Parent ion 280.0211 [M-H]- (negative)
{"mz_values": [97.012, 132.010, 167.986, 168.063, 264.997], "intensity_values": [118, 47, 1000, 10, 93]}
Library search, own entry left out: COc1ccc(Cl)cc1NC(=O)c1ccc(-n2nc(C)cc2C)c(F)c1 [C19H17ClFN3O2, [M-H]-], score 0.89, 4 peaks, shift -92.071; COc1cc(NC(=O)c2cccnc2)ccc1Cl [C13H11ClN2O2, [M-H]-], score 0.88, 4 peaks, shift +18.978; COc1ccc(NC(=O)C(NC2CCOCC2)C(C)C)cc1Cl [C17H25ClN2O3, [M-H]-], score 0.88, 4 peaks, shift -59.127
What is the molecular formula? C13H12ClNO2S
Assign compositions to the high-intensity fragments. 264.997 C12H8ClNO2S-; 167.986 C7H3ClNO2-; 132.010 C7H2NO2-; 97.012 C5H5S-
Tentative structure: COc1ccc(NC(=O)c2ccc(C)s2)cc1Cl
Record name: N-(3-chloro-4-methoxyphenyl)-5-methylthiophene-2-carboxamide
Which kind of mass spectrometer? Bruker timsTOF Pro 2
Collision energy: 40 eV
CCS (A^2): 165.1
